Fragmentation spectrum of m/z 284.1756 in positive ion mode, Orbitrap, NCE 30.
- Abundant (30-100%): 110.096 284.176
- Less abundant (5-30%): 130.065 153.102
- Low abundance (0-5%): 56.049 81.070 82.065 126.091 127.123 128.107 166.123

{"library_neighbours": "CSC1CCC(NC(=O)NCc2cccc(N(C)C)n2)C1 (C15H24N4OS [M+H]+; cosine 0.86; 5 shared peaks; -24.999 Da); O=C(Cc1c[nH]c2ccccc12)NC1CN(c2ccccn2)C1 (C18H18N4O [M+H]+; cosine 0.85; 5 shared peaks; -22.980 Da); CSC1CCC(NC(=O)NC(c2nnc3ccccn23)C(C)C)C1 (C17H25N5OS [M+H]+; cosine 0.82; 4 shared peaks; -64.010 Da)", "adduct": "[M+H]+", "candidate_formulas": "C17H21N3O (-0.5 ppm), C9H23ClFN7 (-1.5 ppm), C12H21F4N3 (+4.1 ppm); 7 CHNOPSFCl formulas within 5 ppm", "formula": "C17H21N3O", "fragments": "153.102 C8H13N2O+, 130.065 C9H8N+, 127.123 C7H15N2+, 110.096 C7H12N+", "smiles": "O=C(Cc1c[nH]c2ccccc12)NC1CN2CCC1CC2"}
